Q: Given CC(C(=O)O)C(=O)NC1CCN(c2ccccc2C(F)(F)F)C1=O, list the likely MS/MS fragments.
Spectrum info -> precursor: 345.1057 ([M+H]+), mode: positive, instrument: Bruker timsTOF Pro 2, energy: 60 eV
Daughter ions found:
83.013 10
127.036 74
130.066 6
134.040 12
145.026 10
150.035 12
154.047 100
160.056 7
168.027 5
172.037 12
174.053 7
180.063 11
183.055 4
188.052 8
205.078 6
208.057 15
251.063 7
CCS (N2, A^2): 170.4
